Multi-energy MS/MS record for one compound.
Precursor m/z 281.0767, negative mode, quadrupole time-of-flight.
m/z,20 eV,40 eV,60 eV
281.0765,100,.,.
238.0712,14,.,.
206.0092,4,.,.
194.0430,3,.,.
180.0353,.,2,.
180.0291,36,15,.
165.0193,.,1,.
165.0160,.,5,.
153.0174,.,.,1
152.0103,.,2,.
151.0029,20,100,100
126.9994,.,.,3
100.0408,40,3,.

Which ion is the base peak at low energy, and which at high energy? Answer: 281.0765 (C13H14FN2O2S-) and 151.0029 (C8H4FS-), respectively.
Q: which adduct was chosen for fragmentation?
[M-H]-
Key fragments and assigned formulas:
180.0291 C9H7FNS-; 151.0029 C8H4FS-; 100.0408 C4H6NO2-
Identify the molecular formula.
C13H15FN2O2S
Best-matching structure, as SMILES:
CC(O)CNC(=O)NCc1cc2cc(F)ccc2s1
Name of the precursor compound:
1-[(5-fluoro-1-benzothiophen-2-yl)methyl]-3-[(2R)-2-hydroxypropyl]urea
